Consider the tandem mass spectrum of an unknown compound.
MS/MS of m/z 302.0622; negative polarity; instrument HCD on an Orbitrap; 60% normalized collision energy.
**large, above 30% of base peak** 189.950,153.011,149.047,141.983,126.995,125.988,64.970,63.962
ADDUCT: [M-H]-
NEUTRAL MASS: 303.0696
PRECURSOR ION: C13H17ClNO3S-
FORMULA: C13H18ClNO3S
SMILES: C1CCCC1NS(=O)(=O)c1ccc(Cl)c(OCC)c1
NAME: 4-chloro-N-cyclopentyl-3-ethoxybenzenesulfonamide
